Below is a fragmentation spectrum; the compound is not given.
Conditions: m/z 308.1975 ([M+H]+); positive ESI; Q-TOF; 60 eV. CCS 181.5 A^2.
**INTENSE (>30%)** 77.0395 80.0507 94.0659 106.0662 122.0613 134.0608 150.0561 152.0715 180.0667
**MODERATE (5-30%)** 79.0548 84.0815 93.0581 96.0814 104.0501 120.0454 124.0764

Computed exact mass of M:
307.1896
Elemental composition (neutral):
C16H25N3O3
How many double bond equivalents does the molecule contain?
6
Compound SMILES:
CN(C)C1(CNC(=O)c2coc(C3CCOCC3)n2)CCC1
